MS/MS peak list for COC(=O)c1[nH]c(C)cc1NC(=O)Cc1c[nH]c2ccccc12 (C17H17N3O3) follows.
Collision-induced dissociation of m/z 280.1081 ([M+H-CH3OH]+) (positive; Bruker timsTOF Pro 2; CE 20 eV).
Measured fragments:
105.0320  2 / 130.0656  100 "C9H8N+" / 188.1070  8 / 205.0321  2 / 216.1032  35 / 235.0858  12 "C15H11N2O+" / 236.1185  6 "C15H14N3+" / 252.1127  40 "C15H14N3O+" / 280.1081  22 "C16H14N3O2+".
